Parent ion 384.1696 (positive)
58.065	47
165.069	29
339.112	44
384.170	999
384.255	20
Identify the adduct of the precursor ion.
[M+H]+
What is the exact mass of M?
383.1627
Candidate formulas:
C16H25N5O4S (-1.0 ppm), C10H24F3N5O7 (-1.2 ppm), C17H26F4NO2P (-3.7 ppm); 40 CHNOPSFCl formulas within 5 ppm
Proposed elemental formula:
C16H25N5O4S
Which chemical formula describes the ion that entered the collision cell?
C16H26N5O4S+
Interpreted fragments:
339.112 C14H19N4O4S+, 58.065 C3H8N+
What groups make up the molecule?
amide, tertiary amine, sulfonamide, furan, pyrazole
Canonical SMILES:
c1(C)oc(-c2[nH]ncc2C(=O)N(C)C)cc1S(=O)(=O)NCCCN(C)C
What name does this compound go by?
5-(4-{[3-(DIMETHYLAMINO)PROPYL]SULFAMOYL}-5-METHYLFURAN-2-YL)-N,N-DIMETHYL-1H-PYRAZOLE-4-CARBOXAMIDE
Which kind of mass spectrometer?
Orbitrap ID-X
CE:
20% (normalized)
